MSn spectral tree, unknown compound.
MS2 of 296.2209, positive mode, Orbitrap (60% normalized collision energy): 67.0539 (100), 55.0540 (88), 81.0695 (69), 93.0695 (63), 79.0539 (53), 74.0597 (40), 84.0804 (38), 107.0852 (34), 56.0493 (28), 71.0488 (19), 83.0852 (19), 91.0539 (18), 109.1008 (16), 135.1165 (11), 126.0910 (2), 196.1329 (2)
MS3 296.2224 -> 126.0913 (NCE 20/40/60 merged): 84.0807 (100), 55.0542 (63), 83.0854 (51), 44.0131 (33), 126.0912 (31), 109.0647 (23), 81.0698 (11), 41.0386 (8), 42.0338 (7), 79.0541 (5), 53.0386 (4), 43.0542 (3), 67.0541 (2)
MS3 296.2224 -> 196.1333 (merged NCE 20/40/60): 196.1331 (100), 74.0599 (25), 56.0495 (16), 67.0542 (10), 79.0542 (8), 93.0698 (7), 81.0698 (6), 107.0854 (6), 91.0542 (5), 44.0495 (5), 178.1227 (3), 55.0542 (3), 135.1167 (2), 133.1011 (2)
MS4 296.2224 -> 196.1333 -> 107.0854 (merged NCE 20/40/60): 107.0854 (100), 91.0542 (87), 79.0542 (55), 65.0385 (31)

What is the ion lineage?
C17H30NO3+ -(C10H18O2)-> C7H12NO+
C17H30NO3+ -(C6H12O)-> C11H18NO2+ -(C3H7NO2)-> C8H11+
adduct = [M+H]+
formula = C17H29NO3
smiles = CC(O)(CC(=O)NC1CCOC2(CCCCC2)C1)C1CC1
